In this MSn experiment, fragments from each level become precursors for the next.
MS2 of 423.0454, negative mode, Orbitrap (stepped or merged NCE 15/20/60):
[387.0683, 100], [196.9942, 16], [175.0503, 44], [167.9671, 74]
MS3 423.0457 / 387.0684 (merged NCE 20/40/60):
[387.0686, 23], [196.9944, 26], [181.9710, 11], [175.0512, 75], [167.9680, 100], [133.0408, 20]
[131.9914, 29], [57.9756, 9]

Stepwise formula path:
C18H17Cl2N4O2S-, minus ClH gives C18H16ClN4O2S-
Which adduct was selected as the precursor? [M+Cl]-. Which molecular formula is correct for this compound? C18H17ClN4O2S. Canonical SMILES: CC(=O)Nc1ccc(NC(=O)CN(C)c2nc3c(Cl)cccc3s2)cc1.
